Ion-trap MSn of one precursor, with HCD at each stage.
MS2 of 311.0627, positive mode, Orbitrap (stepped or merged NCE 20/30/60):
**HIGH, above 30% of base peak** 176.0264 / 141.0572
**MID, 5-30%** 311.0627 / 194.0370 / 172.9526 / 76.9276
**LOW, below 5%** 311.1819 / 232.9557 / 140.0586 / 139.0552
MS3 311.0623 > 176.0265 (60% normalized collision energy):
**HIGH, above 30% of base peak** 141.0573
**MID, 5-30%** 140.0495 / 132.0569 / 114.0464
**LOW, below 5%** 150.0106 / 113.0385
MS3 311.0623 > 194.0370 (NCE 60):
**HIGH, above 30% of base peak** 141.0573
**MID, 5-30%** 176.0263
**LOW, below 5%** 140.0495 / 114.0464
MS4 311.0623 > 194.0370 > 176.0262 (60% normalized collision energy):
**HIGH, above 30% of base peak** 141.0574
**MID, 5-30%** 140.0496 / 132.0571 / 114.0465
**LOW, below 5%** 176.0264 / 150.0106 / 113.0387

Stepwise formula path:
C14H16ClN2O2S+ -(C4H9NO2S)-> C10H7ClN+
1. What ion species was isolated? [M+H]+
2. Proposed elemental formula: C14H15ClN2O2S
3. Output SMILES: O=S1(=O)CCC(NCc2ccc(Cl)c3cccnc23)C1
4. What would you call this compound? 3-{[(5-chloroquinolin-8-yl)methyl]amino}-1lambda6-thiolane-1,1-dione
